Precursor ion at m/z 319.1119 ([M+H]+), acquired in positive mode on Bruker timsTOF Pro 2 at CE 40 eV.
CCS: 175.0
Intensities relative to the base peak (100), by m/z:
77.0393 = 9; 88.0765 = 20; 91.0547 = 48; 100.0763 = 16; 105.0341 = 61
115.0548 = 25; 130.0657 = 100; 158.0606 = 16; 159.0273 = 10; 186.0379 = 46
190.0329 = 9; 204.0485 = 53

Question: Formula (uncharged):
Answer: C16H18N2O3S
Question: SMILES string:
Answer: O=C(CSCc1cc(-c2ccccc2)on1)N1CCOCC1
